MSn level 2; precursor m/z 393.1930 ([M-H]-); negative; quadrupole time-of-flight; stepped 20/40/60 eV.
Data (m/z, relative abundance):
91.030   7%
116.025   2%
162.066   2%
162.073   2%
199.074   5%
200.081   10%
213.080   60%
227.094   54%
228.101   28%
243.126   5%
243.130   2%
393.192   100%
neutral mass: 394.2005
formula: C22H26N4O3
smiles: COc1cc(C)c(CN(C)c2ccc(-c3nc(C)c(C)c(=O)[nH]3)cn2)cc1OC
